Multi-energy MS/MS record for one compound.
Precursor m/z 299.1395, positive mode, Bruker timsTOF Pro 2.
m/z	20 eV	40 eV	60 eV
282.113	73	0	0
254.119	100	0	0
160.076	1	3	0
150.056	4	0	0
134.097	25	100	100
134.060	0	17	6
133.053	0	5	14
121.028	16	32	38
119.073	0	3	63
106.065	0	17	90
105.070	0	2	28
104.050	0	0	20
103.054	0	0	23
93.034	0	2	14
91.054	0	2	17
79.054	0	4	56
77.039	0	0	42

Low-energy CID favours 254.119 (C16H16NO2+), whereas high-energy CID favours 134.097 (C9H12N+).
adduct	[M+H]+
fragments	282.113 C17H16NO3+, 254.119 C16H16NO2+, 134.097 C9H12N+, 134.060 C8H8NO+, 133.053 C8H7NO+, 121.028 C7H5O2+, 119.073 C8H9N+, 106.065 C7H8N+
formula	C17H18N2O3
smiles	CCc1cccc(NC(=O)COc2ccccc2C(N)=O)c1
